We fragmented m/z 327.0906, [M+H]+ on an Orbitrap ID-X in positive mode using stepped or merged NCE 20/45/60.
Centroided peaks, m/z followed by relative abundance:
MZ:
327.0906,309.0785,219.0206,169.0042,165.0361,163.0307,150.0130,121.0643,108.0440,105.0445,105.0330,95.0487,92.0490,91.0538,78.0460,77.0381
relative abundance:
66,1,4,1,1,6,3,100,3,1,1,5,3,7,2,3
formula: C16H14N4O2S
smiles: COc1ccc(Cc2nn3c(-c4ccoc4C)nnc3s2)cc1
